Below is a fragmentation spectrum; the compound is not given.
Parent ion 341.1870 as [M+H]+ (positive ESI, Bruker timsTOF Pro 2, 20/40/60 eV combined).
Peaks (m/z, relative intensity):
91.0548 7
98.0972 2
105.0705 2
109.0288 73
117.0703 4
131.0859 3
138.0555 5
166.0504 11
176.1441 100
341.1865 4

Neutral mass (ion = [M+H]+): 341.1870 - 1.0073 = 340.1797 Da.
Candidates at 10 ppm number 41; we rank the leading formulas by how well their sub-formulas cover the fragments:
C17H25FN2O4 -0.3 ppm, 99%
C20H24N2O3 +3.0 ppm, 99%
C17H28N2O3S -6.9 ppm, 99%
C14H25N6O2P +6.1 ppm, 94%
C13H21FN8O2 +7.6 ppm, 94%
Tie-break: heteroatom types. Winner C20H24N2O3 (+3.0 ppm, RDBE 10); runner-up C17H25FN2O4 needs more element kinds.
Which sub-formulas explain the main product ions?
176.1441 C12H18N+, loss of C8H7NO3
166.0504 C8H8NO3+, loss of C12H17N
138.0555 C7H8NO2+, loss of C13H17NO
131.0859 C10H11+, loss of C10H14N2O3
117.0703 C9H9+, loss of C11H16N2O3
109.0288 C6H5O2+, loss of C14H20N2O
91.0548 C7H7+, loss of C13H18N2O3; benzyl/tropylium
Confirmed: Cc1occc1C(=O)NCC(=O)N1CCCC(c2ccccc2)CC1 (C20H24N2O3).
